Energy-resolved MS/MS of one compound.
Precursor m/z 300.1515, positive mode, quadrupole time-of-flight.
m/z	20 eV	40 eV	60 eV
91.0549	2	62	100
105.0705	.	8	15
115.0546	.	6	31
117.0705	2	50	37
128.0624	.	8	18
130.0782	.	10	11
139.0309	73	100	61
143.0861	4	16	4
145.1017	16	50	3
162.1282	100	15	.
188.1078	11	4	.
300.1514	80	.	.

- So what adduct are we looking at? [M+H]+
- Proposed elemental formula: C17H18FN3O
- Tentative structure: O=C(Nc1ccncc1F)N1CCC(Cc2ccccc2)C1
